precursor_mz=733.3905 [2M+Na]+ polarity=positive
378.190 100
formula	C19H25N5O2
precursor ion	C38H50N10NaO4+
instrument	Bruker timsTOF Pro 2
collision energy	60 eV
ccs	270.7
